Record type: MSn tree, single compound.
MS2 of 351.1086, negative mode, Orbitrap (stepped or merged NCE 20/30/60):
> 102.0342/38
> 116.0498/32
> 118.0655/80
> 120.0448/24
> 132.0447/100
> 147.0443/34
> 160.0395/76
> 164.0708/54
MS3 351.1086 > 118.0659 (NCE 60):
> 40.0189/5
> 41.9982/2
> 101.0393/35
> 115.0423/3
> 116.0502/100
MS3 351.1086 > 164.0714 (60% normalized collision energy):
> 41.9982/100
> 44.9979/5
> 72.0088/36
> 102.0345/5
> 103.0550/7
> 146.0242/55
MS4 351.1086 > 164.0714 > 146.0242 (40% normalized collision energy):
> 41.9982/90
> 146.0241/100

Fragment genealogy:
C18H15N4O4- -(C10H7N3O4)-> C8H8N-
C18H15N4O4- -(C9H5N3O2)-> C9H10NO2- -(CH6)-> C8H4NO2-
Question: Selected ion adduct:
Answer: [M-H]-
Question: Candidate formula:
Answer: C18H16N4O4
Question: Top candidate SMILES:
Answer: O=C(Cn1nnc2ccccc2c1=O)NC(Cc1ccccc1)C(=O)O
